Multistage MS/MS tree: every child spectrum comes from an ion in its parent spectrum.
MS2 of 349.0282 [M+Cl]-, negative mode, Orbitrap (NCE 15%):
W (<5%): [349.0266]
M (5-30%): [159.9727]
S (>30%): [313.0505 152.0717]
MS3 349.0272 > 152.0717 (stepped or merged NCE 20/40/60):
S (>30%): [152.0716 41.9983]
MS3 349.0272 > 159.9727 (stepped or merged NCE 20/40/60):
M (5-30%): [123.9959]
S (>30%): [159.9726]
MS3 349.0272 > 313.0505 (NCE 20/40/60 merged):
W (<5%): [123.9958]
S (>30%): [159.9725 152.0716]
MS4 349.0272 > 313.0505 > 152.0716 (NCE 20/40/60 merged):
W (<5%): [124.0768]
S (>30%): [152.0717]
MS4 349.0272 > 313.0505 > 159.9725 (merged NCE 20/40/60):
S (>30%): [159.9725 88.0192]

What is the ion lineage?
C14H16Cl3N2O2- -(C6H6Cl3N)-> C8H10NO2-
C14H16Cl3N2O2- -(C8H12ClNO2)-> C6H4Cl2N-
C14H16Cl3N2O2- -(ClH)-> C14H15Cl2N2O2- -(C6H5Cl2N)-> C8H10NO2-
C14H16Cl3N2O2- -(ClH)-> C14H15Cl2N2O2- -(C8H11NO2)-> C6H4Cl2N-
Provide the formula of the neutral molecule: C14H16Cl2N2O2. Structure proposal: NC(=O)C1CCCCC1C(=O)Nc1ccc(Cl)c(Cl)c1. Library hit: Lu AF21934.
